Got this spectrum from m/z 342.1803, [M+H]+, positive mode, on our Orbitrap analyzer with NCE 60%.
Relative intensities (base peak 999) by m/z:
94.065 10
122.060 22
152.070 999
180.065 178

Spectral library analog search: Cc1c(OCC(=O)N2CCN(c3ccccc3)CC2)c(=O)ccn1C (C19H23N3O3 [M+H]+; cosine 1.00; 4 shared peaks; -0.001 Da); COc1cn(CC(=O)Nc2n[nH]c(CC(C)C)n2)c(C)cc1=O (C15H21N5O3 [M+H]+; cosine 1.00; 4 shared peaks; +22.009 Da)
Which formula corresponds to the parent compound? C19H23N3O3
Assign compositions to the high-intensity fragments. 180.065 C9H10NO3+; 152.070 C8H10NO2+
SMILES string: COc1cn(CC(=O)N2CCN(c3ccccc3)CC2)c(C)cc1=O
